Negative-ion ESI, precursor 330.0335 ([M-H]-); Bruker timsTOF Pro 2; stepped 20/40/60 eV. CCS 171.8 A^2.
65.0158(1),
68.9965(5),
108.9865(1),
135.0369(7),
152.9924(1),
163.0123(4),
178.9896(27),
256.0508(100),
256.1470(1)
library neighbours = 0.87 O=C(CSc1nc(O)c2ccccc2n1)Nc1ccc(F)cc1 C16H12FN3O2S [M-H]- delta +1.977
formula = C13H9F4N3OS
rdbe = 9
smiles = O=C(CSc1nccc(C(F)(F)F)n1)Nc1cccc(F)c1
